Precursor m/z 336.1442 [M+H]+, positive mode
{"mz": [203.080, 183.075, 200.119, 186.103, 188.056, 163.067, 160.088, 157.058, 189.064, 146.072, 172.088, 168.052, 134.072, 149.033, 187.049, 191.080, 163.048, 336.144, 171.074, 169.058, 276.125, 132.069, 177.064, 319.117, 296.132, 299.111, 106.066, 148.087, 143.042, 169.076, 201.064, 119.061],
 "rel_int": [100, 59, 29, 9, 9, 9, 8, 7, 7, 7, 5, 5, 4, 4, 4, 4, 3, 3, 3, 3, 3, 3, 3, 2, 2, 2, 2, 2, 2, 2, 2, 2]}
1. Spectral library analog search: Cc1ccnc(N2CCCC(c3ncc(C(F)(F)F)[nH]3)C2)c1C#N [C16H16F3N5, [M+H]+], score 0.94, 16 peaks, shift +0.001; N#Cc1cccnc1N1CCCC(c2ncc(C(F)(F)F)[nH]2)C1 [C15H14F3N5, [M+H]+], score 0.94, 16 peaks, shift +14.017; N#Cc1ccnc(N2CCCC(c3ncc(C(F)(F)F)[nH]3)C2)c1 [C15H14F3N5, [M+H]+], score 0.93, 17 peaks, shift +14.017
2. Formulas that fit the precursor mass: C14H22FNO7 (-3.3 ppm), C16H16F3N5 (+3.4 ppm), C13H23ClFN5S (+6.7 ppm); 49 CHNOPSFCl formulas within 10 ppm
3. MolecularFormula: C16H16F3N5
4. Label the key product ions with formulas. 203.080 C9H10F3N2+; 200.119 C12H14N3+; 183.075 C9H9F2N2+
5. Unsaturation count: 10
6. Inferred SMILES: Cc1ccc(C#N)c(N2CCCC(c3ncc(C(F)(F)F)[nH]3)C2)n1
7. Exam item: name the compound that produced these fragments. 6-methyl-2-{3-[5-(trifluoromethyl)-1H-imidazol-2-yl]piperidin-1-yl}pyridine-3-carbonitrile
8. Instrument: Bruker timsTOF Pro 2
9. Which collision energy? 40 eV
